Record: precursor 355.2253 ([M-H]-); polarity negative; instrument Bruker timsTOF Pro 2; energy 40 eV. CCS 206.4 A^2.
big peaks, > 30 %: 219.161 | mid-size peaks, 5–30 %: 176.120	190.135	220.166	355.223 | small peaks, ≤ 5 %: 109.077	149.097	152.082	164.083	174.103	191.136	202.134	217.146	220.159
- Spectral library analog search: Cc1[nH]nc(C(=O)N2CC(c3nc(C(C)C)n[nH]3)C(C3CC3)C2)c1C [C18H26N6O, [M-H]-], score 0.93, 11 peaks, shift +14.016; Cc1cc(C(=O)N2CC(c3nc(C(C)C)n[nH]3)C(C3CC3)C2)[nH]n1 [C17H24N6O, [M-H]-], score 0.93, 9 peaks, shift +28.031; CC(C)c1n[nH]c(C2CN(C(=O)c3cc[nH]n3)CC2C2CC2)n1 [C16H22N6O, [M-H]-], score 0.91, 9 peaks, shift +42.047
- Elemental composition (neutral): C19H28N6O
- What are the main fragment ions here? 219.161 C12H19N4-; 190.135 C11H16N3-; 176.120 C10H14N3-; 152.082 C7H10N3O-; 109.077 C6H9N2-
- Candidate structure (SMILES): CC(C)c1n[nH]c(C2CN(C(=O)c3cc(C(C)C)[nH]n3)CC2C2CC2)n1
